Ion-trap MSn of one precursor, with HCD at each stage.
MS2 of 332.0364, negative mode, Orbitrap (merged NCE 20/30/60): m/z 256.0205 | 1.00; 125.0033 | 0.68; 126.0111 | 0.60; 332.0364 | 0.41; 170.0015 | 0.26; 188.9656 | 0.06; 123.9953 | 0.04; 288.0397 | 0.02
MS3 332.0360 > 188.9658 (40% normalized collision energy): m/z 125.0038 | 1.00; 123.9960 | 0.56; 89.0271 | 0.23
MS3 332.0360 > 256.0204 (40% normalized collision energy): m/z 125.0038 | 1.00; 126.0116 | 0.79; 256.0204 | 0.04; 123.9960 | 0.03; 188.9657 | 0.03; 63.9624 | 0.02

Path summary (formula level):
C13H15ClNO5S- -(C2H4O3)-> C11H11ClNO2S-
Precursor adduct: [M-H]-
Which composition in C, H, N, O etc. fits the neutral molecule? C13H16ClNO5S
Propose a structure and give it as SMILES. COC(CS(=O)(=O)Nc1ccc(Cl)cc1C(=O)O)C1CC1
